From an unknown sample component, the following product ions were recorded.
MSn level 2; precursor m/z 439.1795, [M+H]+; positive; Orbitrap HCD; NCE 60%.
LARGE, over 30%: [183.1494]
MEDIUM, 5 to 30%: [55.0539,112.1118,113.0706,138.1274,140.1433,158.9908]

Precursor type [M+H]+; M(neutral) = 439.1795 - 1.0073 = 438.1722 Da.
Of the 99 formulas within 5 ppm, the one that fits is C20H27FN4O4S (-3.4 ppm, RDBE 9).
How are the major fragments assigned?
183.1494 C10H19N2O+, loss of C10H9FN2O3S
158.9908 C6H4FO2S+, loss of C14H24N4O2
140.1433 C9H18N+, loss of C11H10FN3O4S
138.1274 C9H16N+, loss of C11H12FN3O4S
113.0706 C5H9N2O+, loss of C15H19FN2O3S
112.1118 C7H14N+, loss of C13H14FN3O4S
55.0539 C4H7+, loss of C16H21FN4O4S
Cleaved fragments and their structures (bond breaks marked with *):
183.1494 *C(=O)NCCCN1CCCC(C)C1
158.9908 *S(=O)(=O)c1ccc(F)cc1
140.1433 *CCCN1CCCC(C)C1
138.1274 *CCCN1CCCC(C)C1
On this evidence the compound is 3-[2-(4-FLUOROBENZENESULFONYL)ETHYL]-N-[3-(3-METHYLPIPERIDIN-1-YL)PROPYL]-1,2,4-OXADIAZOLE-5-CARBOXAMIDE (C20H27FN4O4S), SMILES C(CNC(=O)c1nc(CCS(=O)(=O)c2ccc(F)cc2)no1)CN1CCCC(C)C1.
